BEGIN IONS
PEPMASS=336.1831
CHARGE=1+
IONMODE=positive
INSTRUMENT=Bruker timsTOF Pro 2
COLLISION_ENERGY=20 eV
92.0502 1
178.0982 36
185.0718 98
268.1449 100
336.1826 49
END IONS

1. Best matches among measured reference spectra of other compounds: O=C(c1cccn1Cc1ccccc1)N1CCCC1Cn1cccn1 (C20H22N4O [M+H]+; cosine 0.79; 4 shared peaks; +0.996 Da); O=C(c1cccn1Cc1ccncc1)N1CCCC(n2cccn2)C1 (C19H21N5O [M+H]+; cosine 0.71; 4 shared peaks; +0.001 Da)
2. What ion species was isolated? [M+H]+
3. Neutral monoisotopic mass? 335.1746
4. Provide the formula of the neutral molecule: C19H21N5O
5. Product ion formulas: 268.1449 C16H18N3O+; 185.0718 C11H9N2O+; 178.0982 C9H12N3O+
6. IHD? 12
7. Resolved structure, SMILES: c1ccc(Cn2cccc2C(=O)N2CCCC2Cn2cccn2)cn1
